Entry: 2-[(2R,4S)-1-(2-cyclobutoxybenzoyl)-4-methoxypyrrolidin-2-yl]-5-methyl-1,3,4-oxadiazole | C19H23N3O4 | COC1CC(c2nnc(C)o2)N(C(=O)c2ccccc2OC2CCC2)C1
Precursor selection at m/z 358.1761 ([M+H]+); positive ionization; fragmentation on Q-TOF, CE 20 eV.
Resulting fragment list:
100.0766	23
121.0290	18
139.0872	53
147.0812	18
175.0762	100
184.1085	16
304.1297	13
358.1768	43
Ion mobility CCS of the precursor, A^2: 183.0
